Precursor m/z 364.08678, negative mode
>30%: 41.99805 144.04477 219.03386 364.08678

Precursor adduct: [M-H]-
neutral_monoisotopic_mass: 365.0946
Formula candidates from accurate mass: C18H15N5O2S (-1.6 ppm), C26H11N3 (-3.4 ppm), C11H20N5O5PS (+4.9 ppm); 57 CHNOPSFCl formulas within 5 ppm
Q: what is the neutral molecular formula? C18H15N5O2S
Any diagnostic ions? 41.99805 = cyanate
Groups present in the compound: amide, lactam, benzene ring, thiazole, pyrimidine
What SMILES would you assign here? O=C(Cc1csc(-c2ncccn2)n1)NCc1ccc2c(c1)CC(=O)N2
Instrument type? Orbitrap ID-X
Which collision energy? NCE 20/30/60 merged
